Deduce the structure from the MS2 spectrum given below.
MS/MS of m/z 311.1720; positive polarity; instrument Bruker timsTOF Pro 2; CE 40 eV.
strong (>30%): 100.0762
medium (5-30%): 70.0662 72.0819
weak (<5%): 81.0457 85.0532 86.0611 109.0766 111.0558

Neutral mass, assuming [M+H]+: 311.1720 - 1.0073 = 310.1647 Da.
Taking C14H22N4O4 from the 24 candidates at 10 ppm (+2.0 ppm error, RDBE 6).
Reading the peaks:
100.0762 C5H10NO+, loss of C9H13N3O3; methylene-morpholinium
81.0457 C4H5N2+, loss of C10H18N2O4
72.0819 C4H10N+, loss of C10H13N3O4
70.0662 C4H8N+, loss of C10H15N3O4
Match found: C14H22N4O4 / CCc1noc(COC2CN(C(=O)C3CN(C)CCO3)C2)n1
